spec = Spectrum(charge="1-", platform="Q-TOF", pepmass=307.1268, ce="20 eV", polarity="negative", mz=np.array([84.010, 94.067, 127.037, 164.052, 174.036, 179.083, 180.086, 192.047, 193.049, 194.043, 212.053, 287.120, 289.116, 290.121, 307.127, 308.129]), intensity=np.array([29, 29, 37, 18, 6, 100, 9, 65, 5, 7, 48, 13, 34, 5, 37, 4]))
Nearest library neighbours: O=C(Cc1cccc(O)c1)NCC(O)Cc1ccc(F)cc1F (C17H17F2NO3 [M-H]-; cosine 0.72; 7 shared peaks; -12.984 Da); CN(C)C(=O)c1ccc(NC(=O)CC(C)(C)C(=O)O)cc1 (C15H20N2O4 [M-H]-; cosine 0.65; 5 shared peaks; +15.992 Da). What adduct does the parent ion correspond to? [M-H]-. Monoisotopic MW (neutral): 308.1336. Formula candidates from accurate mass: C18H22ClFO (-0.8 ppm), C16H18F2N2O2 (+1.4 ppm), C16H21FN2OS (-5.8 ppm); 31 CHNOPSFCl formulas within 10 ppm. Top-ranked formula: C16H18F2N2O2. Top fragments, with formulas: 289.116 C16H15F2N2O-, 212.053 C10H8F2NO2-, 192.047 C10H7FNO2-, 179.083 C9H11N2O2-, 127.037 C7H5F2-. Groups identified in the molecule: amide, alcohol, nitrile, benzene ring, aryl fluoride. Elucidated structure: N#CC1(C(=O)NCC(O)Cc2ccc(F)cc2F)CCCC1.
